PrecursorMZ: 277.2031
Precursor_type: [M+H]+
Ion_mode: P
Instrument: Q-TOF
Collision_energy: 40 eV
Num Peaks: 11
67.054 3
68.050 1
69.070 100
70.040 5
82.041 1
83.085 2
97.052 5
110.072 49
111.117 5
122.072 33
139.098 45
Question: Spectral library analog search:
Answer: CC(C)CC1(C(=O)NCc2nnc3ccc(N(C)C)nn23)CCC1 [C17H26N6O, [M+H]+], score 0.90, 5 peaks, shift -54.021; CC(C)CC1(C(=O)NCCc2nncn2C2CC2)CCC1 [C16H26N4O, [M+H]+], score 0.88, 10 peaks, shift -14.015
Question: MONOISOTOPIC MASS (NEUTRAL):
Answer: 276.1950
Question: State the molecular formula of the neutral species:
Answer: C15H24N4O
Question: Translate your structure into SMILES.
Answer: C(C)(C)CC1(C(=O)NCc2nncn2C2CC2)CCC1
